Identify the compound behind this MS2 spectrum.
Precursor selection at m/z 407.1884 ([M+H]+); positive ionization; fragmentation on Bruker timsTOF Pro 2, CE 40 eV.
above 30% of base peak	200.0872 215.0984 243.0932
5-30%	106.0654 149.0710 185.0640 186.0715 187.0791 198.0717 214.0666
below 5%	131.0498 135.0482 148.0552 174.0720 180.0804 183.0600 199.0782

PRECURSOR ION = C23H24FN4O2+
FRAGMENTS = 243.0932 C14H12FN2O+, 215.0984 C13H12FN2+, 200.0872 C13H11FN+
FORMULA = C23H23FN4O2
RDBE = 14
SMILES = NC(=O)NC(CC(=O)N1CC=C(c2c[nH]c3cc(F)ccc23)CC1)c1ccccc1
NAME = {3-[4-(6-fluoro-1H-indol-3-yl)-1,2,3,6-tetrahydropyridin-1-yl]-3-oxo-1-phenylpropyl}urea
